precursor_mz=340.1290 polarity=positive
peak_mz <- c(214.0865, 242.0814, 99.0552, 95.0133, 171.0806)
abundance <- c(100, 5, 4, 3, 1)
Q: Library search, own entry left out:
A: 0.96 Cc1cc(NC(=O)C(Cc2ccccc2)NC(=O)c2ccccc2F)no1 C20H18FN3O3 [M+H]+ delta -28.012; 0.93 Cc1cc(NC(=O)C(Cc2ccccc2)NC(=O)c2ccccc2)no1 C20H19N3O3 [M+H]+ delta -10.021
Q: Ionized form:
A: [M+H]+
Q: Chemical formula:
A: C18H17N3O4
Q: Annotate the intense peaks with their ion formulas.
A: 242.0814 C14H12NO3+; 214.0865 C13H12NO2+; 99.0552 C4H7N2O+
Q: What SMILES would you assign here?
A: Cc1cc(NC(=O)C(Cc2ccccc2)NC(=O)c2ccco2)no1
Q: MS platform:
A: Orbitrap ID-X
Q: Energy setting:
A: NCE 20%
